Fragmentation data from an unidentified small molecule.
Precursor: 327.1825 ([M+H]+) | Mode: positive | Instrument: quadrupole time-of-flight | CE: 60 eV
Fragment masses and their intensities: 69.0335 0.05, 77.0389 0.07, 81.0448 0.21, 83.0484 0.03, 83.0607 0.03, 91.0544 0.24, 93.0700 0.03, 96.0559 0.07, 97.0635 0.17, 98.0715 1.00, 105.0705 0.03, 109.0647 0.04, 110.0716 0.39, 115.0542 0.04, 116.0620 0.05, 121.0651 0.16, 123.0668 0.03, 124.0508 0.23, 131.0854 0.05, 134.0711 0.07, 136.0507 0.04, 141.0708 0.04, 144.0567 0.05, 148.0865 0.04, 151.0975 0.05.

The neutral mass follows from [M+H]+ as 327.1825 - 1.0073 = 326.1752 Da.
Within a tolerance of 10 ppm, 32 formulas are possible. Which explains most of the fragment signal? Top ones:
C15H23FN4O3 -0.6 ppm, 98%
C18H22N4O2 +2.9 ppm, 97%
C13H23ClN8 +5.5 ppm, 93%
C15H26N4O2S -7.4 ppm, 97%
C11H19FN10O +7.6 ppm, 98%
Parsimony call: C18H22N4O2 (+2.9 ppm, RDBE 10) beats C15H23FN4O3, which covers the fragments equally but needs more heteroatom kinds.
Which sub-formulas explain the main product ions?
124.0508 C5H6N3O+, loss of C13H17NO
110.0716 C5H8N3+, loss of C13H15NO2
98.0715 C4H8N3+, loss of C14H15NO2
91.0544 C7H7+, loss of C11H16N4O2
81.0448 C4H5N2+, loss of C14H18N2O2
Portions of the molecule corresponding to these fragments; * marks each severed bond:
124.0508 *C(=O)Nc1cc(C)nn1*
110.0716 *Cn1nc(C)cc1N*
98.0715 *Nc1cc(C)nn1*
91.0544 *c1ccccc1C
Record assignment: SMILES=c1(C)cc(NC(=O)CCCOc2ccccc2C)n(CCC#N)n1; formula=C18H22N4O2
